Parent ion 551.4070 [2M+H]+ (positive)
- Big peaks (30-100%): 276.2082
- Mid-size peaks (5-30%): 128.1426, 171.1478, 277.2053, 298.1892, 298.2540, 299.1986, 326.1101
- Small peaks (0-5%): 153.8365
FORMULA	C16H25N3O
GROUPS	urea; pyridine
SMILES	CC1CCN(C(=O)NCCc2cccnc2)CC(C)C1
INSTRUMENT	Bruker timsTOF Pro 2
COLLISION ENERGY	40 eV
CCS	234.8
